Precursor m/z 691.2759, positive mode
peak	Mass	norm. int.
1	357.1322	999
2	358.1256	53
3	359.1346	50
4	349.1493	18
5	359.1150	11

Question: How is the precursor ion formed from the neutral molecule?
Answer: [2M+Na]+
Question: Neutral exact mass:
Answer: 334.1430
Question: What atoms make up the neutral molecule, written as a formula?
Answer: C19H18N4O2
Question: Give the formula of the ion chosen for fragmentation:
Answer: C38H36N8NaO4+
Question: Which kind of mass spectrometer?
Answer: Bruker timsTOF Pro 2
Question: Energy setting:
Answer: 20 eV
Question: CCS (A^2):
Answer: 253.6
